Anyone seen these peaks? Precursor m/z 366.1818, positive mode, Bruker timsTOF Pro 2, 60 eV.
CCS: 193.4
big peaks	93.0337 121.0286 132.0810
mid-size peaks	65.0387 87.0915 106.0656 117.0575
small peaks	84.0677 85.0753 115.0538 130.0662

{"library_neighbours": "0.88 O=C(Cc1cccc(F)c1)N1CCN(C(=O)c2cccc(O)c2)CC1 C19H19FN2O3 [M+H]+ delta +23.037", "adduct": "[M+H]+", "formula": "C21H23N3O3", "fragments": "132.0810 C9H10N+; 121.0286 C7H5O2+; 93.0337 C6H5O+", "name": "3-[4-(4-hydroxybenzoyl)piperazin-1-yl]-2,3,4,5-tetrahydro-1H-1-benzazepin-2-one", "smiles": "C1CN(C(=O)c2ccc(O)cc2)CCN1C1CCc2ccccc2NC1=O"}
